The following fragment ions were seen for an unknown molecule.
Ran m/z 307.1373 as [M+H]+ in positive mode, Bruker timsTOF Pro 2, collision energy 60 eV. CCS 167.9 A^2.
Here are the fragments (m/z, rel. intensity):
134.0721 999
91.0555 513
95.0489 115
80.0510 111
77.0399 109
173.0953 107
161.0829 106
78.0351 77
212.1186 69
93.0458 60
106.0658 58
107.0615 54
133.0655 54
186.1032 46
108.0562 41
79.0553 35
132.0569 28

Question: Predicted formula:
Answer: C15H16F2N4O
Question: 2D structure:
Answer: C(F)(F)C(=O)NC1CCc2nnc(Cc3ccccc3)n2C1
